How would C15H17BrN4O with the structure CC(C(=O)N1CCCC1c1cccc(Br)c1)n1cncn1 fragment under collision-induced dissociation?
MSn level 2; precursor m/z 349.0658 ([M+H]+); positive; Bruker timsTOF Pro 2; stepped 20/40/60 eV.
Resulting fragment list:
strong (>30%): 129.070 [C10H9+] 130.078 [C10H10+] 252.039 [C12H15BrN+] 349.067 [C15H18BrN4O+]
medium (5-30%): 70.065 [C4H8N+] 128.062 [C10H8+] 280.033 [C13H15BrNO+]
